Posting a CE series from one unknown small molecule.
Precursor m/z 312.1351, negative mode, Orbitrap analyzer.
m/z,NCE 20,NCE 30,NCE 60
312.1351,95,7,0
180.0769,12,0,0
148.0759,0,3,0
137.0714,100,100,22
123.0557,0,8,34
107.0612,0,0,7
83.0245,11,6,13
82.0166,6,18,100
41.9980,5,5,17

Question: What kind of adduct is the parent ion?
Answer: [M-H]-
Question: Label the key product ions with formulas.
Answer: 180.0769 C8H10N3O2-, 137.0714 C7H9N2O-, 123.0557 C6H7N2O-, 41.9980 CNO-
Question: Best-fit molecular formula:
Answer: C17H19N3O3
Question: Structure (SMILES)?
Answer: Cc1ncn(CC(=O)NCC2COc3ccccc32)c(=O)c1C
